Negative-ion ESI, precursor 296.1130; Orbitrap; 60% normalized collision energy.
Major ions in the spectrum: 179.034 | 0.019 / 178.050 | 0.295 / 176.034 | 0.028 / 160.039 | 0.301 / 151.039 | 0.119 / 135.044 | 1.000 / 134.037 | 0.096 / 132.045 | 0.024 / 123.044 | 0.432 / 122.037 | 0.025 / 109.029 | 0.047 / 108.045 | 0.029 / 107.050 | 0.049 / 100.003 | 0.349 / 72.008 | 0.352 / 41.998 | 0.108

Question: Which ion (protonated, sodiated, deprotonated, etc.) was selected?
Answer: [M-H]-
Question: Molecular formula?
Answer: C14H19NO6
Question: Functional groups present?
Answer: carboxylic acid; phenol; carbamate; benzene ring
Question: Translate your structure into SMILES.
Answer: CC(C)(C)OC(=O)NC(Cc1ccc(O)c(O)c1)C(=O)O
